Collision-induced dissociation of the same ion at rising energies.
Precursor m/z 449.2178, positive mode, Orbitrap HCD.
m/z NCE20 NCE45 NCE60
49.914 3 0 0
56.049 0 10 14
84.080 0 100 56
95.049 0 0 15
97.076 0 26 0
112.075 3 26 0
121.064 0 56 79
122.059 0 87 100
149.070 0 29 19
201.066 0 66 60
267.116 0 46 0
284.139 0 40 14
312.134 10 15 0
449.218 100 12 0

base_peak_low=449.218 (C25H29N4O4+); base_peak_high=122.059 (C7H8NO+)
1. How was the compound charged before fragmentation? [M+H]+
2. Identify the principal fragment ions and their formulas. 312.134 C17H18N3O3+; 284.139 C16H18N3O2+; 201.066 C11H9N2O2+; 149.070 C8H9N2O+; 122.059 C7H8NO+; 121.064 C8H9O+; 112.075 C6H10NO+; 97.076 C5H9N2+
3. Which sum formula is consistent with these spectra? C25H28N4O4
4. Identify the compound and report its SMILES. COc1ccc(-n2nc(N3CCCC(C(=O)NCc4cccc(OC)c4)C3)ccc2=O)cc1
5. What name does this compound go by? 1-[1-(4-METHOXYPHENYL)-6-OXO-1,6-DIHYDROPYRIDAZIN-3-YL]-N-[(3-METHOXYPHENYL)METHYL]PIPERIDINE-3-CARBOXAMIDE
